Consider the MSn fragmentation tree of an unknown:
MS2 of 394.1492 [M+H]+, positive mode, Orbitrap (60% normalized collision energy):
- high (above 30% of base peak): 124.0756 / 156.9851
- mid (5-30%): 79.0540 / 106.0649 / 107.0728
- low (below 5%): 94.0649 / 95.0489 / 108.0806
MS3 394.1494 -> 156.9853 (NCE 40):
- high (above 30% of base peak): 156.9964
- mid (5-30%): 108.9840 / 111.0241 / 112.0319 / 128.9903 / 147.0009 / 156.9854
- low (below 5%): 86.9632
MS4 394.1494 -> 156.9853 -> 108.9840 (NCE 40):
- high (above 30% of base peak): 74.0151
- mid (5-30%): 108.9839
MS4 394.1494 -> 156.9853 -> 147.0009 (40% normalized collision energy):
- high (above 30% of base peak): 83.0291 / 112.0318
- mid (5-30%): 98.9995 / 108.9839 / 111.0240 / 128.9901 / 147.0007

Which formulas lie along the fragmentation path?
C20H23ClF2N3O+ -(C13H20FN3)-> C7H3ClFO+ -(CHFO)-> C6H2Cl+
1. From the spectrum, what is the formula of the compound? C20H22ClF2N3O
2. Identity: Befiradol
3. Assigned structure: Cc1ccc(CNCC2(F)CCN(C(=O)c3ccc(F)c(Cl)c3)CC2)nc1
